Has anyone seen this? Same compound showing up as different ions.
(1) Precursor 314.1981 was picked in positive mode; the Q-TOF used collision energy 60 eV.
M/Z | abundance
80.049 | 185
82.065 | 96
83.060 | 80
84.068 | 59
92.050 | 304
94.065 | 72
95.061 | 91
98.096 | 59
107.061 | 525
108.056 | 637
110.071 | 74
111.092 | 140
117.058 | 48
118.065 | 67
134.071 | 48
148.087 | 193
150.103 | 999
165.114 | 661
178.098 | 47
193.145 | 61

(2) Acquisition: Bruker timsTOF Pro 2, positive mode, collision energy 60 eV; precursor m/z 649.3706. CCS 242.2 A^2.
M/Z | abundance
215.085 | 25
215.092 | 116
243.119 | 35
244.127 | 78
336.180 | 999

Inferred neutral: 313.1908 from 314.1981 as [M+H]+; 313.1907 from 649.3706 as [2M+Na]+
Question: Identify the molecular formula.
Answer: C17H23N5O
Question: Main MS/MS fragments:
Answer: from the [2M+Na]+ precursor, 336.180 C17H23N5NaO+
Question: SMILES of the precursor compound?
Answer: CCN(Cc1ccccn1)C1CCCN(c2cnn(C)c2)C1=O
Question: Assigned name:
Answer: 3-{ethyl[(pyridin-2-yl)methyl]amino}-1-(1-methyl-1H-pyrazol-4-yl)piperidin-2-one
